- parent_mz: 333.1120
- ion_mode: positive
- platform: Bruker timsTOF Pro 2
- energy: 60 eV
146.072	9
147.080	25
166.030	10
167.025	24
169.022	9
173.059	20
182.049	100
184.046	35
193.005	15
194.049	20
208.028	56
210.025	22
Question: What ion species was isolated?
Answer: [M+H]+
Question: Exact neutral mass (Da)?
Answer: 332.1040
Question: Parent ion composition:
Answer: C16H18ClN4O2+
Question: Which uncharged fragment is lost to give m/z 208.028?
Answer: C7H11NO
Question: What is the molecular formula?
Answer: C16H17ClN4O2
Question: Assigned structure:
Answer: Cn1c(NC(=O)C2CC(=O)N(C3CC3)C2)nc2cc(Cl)ccc21
